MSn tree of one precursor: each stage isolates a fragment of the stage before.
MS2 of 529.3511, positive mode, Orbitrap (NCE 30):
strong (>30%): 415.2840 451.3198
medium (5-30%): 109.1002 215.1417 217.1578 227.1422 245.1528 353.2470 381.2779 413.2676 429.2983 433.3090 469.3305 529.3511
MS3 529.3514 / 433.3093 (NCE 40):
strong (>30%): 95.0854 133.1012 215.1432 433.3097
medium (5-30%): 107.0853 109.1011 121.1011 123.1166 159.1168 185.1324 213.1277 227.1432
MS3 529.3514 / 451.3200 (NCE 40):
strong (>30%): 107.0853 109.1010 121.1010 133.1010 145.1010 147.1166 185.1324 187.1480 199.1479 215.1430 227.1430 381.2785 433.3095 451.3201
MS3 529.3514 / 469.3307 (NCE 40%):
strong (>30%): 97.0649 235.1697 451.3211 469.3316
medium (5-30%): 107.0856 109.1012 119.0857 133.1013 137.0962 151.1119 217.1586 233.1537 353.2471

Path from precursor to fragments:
C32H49O6+, minus C2H8O4 gives C30H41O2+
C32H49O6+, minus C2H6O3 gives C30H43O3+
C32H49O6+, minus C2H4O2 gives C30H45O4+
Adduct	[M+H]+
Formula	C32H48O6
Smiles	CC(=O)OC(CC(C)C1=C2CC(O)C3C4(C)CCC(=O)C(C)(C)C4CCC3(C)C2(C)CC1=O)C1OC1(C)C
Name	Alisol C monoacetate
